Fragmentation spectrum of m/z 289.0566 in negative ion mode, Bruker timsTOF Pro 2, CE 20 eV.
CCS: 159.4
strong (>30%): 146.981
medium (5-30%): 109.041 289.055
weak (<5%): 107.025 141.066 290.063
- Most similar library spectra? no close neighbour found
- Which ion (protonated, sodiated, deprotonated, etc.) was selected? [M-H]-
- Neutral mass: 290.0634
- Molecular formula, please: C12H13ClF2N2O2
- What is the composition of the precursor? C12H12ClF2N2O2-
- Propose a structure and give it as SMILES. COC1CNCC1NC(=O)c1cc(F)c(F)cc1Cl
